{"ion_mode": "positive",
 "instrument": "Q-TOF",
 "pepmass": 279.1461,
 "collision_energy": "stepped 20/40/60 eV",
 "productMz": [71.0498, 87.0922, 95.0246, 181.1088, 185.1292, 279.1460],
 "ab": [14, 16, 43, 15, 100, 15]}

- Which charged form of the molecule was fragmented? [M+H]+
- So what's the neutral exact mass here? 278.1379
- Which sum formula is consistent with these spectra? C13H18N4O3
- Double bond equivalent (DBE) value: 7
- Report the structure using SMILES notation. O=C(c1cn[nH]c1)N1CCN(C(=O)C2CCCO2)CC1
